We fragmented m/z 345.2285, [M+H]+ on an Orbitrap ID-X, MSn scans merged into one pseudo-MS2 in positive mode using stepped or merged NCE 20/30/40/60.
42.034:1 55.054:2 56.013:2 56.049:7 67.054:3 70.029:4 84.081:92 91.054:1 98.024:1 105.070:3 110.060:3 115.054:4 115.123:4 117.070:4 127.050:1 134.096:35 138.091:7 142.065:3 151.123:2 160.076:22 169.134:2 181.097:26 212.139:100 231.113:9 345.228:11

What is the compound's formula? C19H28N4O2. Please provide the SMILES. CNC1CCCN(C(=O)CCNC(=O)N2CCc3ccccc3C2)C1.
